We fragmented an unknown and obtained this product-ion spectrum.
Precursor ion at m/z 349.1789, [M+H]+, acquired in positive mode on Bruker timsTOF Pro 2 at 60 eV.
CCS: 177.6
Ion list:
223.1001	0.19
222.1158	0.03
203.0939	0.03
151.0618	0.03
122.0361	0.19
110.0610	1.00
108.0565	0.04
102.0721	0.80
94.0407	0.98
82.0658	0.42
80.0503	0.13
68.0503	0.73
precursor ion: C16H22FN6O2+
formula: C16H21FN6O2
smiles: Cc1noc(C)c1CN1CC(F)CC1CNC(=O)c1nccnc1N
